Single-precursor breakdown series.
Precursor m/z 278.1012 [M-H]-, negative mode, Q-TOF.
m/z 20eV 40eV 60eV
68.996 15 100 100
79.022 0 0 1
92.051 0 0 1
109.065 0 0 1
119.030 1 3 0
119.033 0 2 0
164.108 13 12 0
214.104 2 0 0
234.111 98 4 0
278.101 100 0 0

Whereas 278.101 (C12H15F3NO3-) is the most intense fragment under gentle conditions, 68.996 (CF3-) prevails under harsh ones.
Fragments	234.111 C11H15F3NO-, 164.108 C10H14NO-, 68.996 CF3-
Formula	C12H16F3NO3
Smiles	O=C(O)C1CC1C(=O)NC(C1CCCC1)C(F)(F)F
